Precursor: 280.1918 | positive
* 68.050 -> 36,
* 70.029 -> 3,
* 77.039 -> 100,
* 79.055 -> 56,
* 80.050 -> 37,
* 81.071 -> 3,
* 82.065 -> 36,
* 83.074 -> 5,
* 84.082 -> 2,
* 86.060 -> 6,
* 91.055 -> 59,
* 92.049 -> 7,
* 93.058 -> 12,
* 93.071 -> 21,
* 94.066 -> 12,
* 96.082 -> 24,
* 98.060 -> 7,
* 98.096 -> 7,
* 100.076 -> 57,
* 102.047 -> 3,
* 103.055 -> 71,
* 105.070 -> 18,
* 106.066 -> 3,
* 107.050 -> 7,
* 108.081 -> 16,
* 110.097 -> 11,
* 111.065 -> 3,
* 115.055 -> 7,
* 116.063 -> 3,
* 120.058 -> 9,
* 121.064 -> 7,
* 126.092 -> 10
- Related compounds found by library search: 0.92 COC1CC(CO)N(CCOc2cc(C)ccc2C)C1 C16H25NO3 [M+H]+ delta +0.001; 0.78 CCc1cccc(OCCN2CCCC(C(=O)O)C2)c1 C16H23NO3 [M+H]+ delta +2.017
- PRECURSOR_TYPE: [M+H]+
- Monoisotopic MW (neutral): 279.1834
- Determine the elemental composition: C16H25NO3
- Major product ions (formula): 103.055 C8H7+; 91.055 C7H7+; 77.039 C6H5+
- Do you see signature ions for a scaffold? 91.055 = benzyl/tropylium, 77.039 = phenyl
- Please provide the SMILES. CCc1cccc(OCCN2CC(OC)CC2CO)c1
- Instrument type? Bruker timsTOF Pro 2
- Collision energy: 60 eV
